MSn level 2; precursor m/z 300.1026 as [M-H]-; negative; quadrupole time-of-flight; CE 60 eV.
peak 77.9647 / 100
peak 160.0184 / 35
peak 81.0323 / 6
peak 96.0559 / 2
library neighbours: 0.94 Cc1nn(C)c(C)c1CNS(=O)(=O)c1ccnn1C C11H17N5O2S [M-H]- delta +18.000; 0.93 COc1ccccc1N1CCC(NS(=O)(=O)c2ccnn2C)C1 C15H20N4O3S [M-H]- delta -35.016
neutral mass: 301.1096
candidate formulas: C12H19N3O4S (+0.8 ppm), C11H17FN5O2P (-1.7 ppm), C15H15F4NO (+3.0 ppm), C10H24NO5PS (-4.7 ppm), C8H12F5N7 (+8.1 ppm); 43 CHNOPSFCl formulas within 10 ppm
formula: C12H19N3O4S
precursor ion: C12H18N3O4S-
smiles: C1(CC(=O)O)(NS(=O)(=O)c2ccnn2C)CCCCC1
name: 2-[1-(1-methyl-1H-pyrazole-5-sulfonamido)cyclohexyl]acetic acid
